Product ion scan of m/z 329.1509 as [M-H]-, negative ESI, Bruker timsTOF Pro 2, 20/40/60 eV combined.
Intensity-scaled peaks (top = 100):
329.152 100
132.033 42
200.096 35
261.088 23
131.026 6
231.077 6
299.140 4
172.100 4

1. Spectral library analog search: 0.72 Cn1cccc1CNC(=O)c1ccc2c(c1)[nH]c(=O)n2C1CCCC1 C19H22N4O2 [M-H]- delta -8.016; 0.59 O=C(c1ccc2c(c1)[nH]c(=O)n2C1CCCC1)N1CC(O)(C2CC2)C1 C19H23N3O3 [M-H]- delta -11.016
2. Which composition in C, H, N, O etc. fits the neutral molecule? C18H22N2O4
3. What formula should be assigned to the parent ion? C18H21N2O4-
4. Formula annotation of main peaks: 261.088 C13H13N2O4-, 231.077 C12H11N2O3-, 200.096 C12H12N2O-, 132.033 C7H4N2O-, 131.026 C7H3N2O-
5. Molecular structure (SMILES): CC1(COC(=O)c2ccc3c(c2)[nH]c(=O)n3C2CCCC2)COC1
